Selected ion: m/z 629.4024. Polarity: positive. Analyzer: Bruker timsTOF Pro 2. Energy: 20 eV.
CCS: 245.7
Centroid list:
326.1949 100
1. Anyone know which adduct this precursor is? [2M+Na]+
2. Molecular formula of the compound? C16H25N5O
3. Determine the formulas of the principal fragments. 326.1949 C16H25N5NaO+
4. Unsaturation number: 7
